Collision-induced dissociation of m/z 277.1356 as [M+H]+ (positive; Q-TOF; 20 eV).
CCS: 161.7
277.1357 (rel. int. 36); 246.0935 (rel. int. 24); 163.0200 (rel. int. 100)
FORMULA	C15H17FN2O2
FRAGMENTS	246.0935 C14H13FNO2+, 163.0200 C9H4FO2+
NEUTRAL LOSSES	CH5N (methylamine) to 246.0935
SMILES	CNC1CCN(C(=O)c2ccc(F)c3occc23)CC1
NAME	1-(7-fluoro-1-benzofuran-4-carbonyl)-N-methylpiperidin-4-amine
